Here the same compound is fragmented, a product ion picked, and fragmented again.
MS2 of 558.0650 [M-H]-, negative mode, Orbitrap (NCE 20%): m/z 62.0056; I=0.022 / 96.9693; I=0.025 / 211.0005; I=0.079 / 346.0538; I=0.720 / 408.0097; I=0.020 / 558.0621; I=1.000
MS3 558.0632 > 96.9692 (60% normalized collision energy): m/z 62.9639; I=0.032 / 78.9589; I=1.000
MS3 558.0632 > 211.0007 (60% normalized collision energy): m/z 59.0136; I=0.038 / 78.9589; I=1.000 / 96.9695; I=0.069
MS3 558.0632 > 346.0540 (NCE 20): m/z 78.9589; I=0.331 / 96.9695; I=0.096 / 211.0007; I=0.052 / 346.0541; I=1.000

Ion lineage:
C15H22N5O14P2- -(C15H20N5O10P)-> H2O4P-
C15H22N5O14P2- -(C10H14N5O7P)-> C5H8O7P-
What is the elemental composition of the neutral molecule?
C15H23N5O14P2
What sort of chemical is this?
Purine nucleotides / Purine ribonucleotides
npclassifier:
Carbohydrates; Nucleosides
Identify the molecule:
Adenosine 5'-diphosphoribose
Which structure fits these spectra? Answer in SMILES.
O=CC(O)C(O)C(O)COP(=O)(O)OP(=O)(O)OCC1OC(n2cnc3c(N)ncnc32)C(O)C1O
